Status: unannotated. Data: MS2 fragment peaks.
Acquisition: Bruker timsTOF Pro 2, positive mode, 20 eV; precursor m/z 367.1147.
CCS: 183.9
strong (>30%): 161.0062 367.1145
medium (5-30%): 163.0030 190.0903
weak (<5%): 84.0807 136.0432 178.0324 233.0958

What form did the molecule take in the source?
[M+H]+
Monoisotopic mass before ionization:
366.1072
Empirical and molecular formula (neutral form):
C17H22N2O3S2
RDBE:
8
Resolved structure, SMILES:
CCCS(=O)(=O)N1CCC(NC(=O)c2cc3ccccc3s2)CC1
